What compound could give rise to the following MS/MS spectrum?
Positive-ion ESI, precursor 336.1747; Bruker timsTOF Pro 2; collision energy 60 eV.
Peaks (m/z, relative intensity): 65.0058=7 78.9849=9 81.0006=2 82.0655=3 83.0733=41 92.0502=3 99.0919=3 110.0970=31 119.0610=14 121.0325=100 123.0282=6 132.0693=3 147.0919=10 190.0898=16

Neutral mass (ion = [M+H]+): 336.1747 - 1.0073 = 335.1674 Da.
Got 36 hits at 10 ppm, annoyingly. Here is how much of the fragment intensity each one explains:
C15H19F2N7 +1.3 ppm, 96%
C17H25N3O2S +2.0 ppm, 100%
C12H20F3N7O -2.1 ppm, 96%
C12H23F2N7S -8.8 ppm, 96%
m/z 78.9849 is explained by C17H25N3O2S as CH3O2S+; no subformula of C15H19F2N7 matches it.
Top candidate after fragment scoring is C17H25N3O2S at +2.0 ppm with RDBE 7.
Taking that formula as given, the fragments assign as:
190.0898 C8H16NO2S+, loss of C9H10N2
147.0919 C9H11N2+, loss of C8H15NO2S
121.0325 C4H9O2S+, loss of C13H17N3
119.0610 C7H7N2+, loss of C10H19NO2S
110.0970 C7H12N+, loss of C10H14N2O2S
83.0733 C5H9N+, loss of C12H17N2O2S
78.9849 CH3O2S+, loss of C16H23N3
Putative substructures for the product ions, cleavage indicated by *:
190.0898 *C1CCCN1CCCS(C)(=O)=O
147.0919 *c1nc2ccccc2n1CC
121.0325 *CCCS(C)(=O)=O
119.0610 *c1nc2ccccc2n1*
Everything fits CCn1c(C2CCCN2CCCS(C)(=O)=O)nc2ccccc21, a C17H25N3O2S molecule.
